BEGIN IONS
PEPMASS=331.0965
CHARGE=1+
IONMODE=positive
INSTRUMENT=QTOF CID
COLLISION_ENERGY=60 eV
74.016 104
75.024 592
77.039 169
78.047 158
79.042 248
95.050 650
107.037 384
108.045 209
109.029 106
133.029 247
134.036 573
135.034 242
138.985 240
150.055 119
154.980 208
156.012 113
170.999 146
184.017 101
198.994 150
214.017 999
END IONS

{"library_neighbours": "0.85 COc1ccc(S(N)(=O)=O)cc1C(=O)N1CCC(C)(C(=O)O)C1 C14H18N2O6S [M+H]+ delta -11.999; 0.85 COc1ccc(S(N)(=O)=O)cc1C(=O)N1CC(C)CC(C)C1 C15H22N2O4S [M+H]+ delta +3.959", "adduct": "[M+H]+", "neutral_mass": "330.0886", "candidate_formulas": "C13H18N2O6S (+2.0 ppm), C13H19Cl2F3N2 (+4.5 ppm), C21H15ClN2 (-9.6 ppm); 83 CHNOPSFCl formulas within 10 ppm", "formula": "C13H18N2O6S", "precursor_ion": "C13H19N2O6S+", "fragments": "214.017 C8H8NO4S+, 134.036 C8H6O2+, 107.037 C6H5NO+, 79.042 C5H5N+, 75.024 C6H3+", "smiles": "COc1ccc(S(=O)(=O)NC(C)(C)CC(=O)O)cc1C(N)=O", "name": "3-(3-carbamoyl-4-methoxybenzenesulfonamido)-3-methylbutanoic acid"}
